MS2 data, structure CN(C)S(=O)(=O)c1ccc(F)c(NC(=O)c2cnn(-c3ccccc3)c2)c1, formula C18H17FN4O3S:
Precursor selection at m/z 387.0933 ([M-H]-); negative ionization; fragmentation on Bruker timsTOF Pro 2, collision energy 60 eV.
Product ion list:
232.064	999
141.046	297	C9H5N2-
168.057	126
259.075	39
CCS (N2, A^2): 199.6
